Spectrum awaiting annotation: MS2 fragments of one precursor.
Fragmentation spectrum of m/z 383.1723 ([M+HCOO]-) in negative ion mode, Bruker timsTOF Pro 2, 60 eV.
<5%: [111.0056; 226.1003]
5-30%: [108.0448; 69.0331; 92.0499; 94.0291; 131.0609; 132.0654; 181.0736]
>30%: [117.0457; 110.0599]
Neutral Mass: 338.1743
Precursor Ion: C20H23N4O4-
Formula: C19H22N4O2
Smiles: Cc1noc(C)c1CC(=O)NC1CCCN(c2ccccc2C#N)C1
